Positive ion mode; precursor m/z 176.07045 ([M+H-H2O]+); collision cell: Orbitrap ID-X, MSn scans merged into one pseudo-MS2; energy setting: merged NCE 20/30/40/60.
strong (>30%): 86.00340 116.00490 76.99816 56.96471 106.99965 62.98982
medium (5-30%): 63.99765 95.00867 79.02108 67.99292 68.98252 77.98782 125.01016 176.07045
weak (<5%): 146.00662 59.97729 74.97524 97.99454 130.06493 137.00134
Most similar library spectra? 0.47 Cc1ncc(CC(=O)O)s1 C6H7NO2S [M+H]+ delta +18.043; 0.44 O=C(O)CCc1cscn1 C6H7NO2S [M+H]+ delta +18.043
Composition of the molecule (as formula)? C10H11NO3
Present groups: carboxylic acid, pyridine
Structure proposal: c1(C(=O)O)ccnc(C2CCCO2)c1
